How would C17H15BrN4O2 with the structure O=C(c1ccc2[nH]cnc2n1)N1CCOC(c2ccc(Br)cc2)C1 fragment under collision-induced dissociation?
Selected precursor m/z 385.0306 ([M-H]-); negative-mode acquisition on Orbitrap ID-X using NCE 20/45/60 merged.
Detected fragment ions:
m=118.0406 i=1.00 C6H4N3-, m=385.0304 i=0.71 C17H14BrN4O2-, m=162.0303 i=0.08, m=117.0328 i=0.07 C6H3N3-, m=78.9183 i=0.06 Br-
m=187.0618 i=0.06 C9H7N4O-, m=201.0775 i=0.06 C10H9N4O-, m=132.0561 i=0.03, m=172.0384 i=0.02 C8H4N4O-, m=41.9981 i=0.02 CNO-
